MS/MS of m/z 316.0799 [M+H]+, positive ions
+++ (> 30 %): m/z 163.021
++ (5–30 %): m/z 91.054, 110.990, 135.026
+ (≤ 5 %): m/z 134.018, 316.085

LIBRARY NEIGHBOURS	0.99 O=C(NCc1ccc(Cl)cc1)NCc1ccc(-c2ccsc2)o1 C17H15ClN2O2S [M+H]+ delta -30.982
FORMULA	C17H14FNO2S
FRAGMENTS	163.021 C9H7OS+, 135.026 C8H7S+, 91.054 C7H7+
DIAGNOSTIC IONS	91.054 = benzyl/tropylium
SMILES	O=C(Cc1ccc(F)cc1)NCc1ccc(-c2cccs2)o1
INSTRUMENT	Orbitrap ID-X
COLLISION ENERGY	stepped or merged NCE 20/30/60
